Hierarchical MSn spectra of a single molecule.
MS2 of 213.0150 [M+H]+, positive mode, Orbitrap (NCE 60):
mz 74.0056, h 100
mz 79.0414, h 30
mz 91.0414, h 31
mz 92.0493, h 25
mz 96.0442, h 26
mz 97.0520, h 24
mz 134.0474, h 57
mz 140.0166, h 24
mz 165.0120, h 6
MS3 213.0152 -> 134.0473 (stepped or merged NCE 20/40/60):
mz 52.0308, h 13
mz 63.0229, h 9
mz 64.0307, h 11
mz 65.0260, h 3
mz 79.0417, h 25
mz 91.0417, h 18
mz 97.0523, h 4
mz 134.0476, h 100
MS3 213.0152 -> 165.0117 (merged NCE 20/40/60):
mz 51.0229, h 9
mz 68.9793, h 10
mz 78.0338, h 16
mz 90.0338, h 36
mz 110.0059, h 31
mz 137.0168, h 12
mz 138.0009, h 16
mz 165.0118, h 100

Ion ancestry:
C8H9N2OS2+ -(CH4S)-> C7H5N2OS+
{"formula": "C8H8N2OS2", "smiles": "CSC1=N[S+]([O-])c2ccccc2N1"}
